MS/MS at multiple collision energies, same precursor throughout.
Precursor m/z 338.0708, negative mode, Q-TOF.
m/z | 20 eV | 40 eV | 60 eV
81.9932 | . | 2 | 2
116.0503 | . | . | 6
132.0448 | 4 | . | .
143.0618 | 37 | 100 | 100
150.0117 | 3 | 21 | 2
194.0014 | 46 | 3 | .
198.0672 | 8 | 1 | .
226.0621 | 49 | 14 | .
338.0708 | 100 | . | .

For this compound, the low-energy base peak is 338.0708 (C18H13ClN3O2-) and the high-energy base peak is 143.0618 (C9H7N2-).
- Anyone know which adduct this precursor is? [M-H]-
- What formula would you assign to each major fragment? 226.0621 C12H8N3O2-; 194.0014 C9H5ClNO2-; 150.0117 C8H5ClN-; 143.0618 C9H7N2-
- What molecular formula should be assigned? C18H14ClN3O2
- Which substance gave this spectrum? 2-[(2-chlorophenyl)formamido]-N-(quinolin-6-yl)acetamide
- Proposed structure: O=C(CNC(=O)c1ccccc1Cl)Nc1ccc2ncccc2c1
